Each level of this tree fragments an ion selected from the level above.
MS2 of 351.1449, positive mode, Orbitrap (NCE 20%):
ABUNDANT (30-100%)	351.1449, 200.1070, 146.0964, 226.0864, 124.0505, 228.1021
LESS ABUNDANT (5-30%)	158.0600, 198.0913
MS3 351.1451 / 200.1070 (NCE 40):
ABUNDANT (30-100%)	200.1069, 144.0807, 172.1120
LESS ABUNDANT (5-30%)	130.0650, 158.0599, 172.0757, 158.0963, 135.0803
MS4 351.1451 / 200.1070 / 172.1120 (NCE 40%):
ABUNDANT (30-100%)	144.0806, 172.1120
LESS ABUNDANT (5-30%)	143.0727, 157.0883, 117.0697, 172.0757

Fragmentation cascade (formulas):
C19H19N4O3+, minus C6H5N3O2 gives C13H14NO+, minus CO gives C12H14N+
How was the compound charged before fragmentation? [M+H]+. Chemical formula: C19H18N4O3. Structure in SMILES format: C1(=O)CC(c2nc(-c3coc(C)n3)no2)CN1c1ccc2c(c1)CCC2.
